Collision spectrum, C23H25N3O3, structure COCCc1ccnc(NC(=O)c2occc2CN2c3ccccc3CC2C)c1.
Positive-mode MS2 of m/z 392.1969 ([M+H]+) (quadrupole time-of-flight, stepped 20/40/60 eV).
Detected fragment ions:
Strong (>30%): 227.082 [C13H11N2O2+], 259.108 [C14H15N2O3+], 392.198 [C23H26N3O3+]. Medium (5-30%): 81.034 [C5H5O+], 104.050 [C7H6N+], 118.066 [C8H8N+], 147.056 [C8H7N2O+], 153.103 [C8H13N2O+], 171.092 [C11H11N2+], 179.082 [C9H11N2O2+], 184.065 [C11H8N2O+], 185.071 [C11H9N2O+], 186.079 [C11H10N2O+], 199.085, 214.075 [C12H10N2O2+], 231.114 [C13H15N2O2+], 240.103 [C15H14NO2+]. Weak (<5%): 131.071, 197.072 [C12H9N2O+], 212.108 [C14H14NO+].
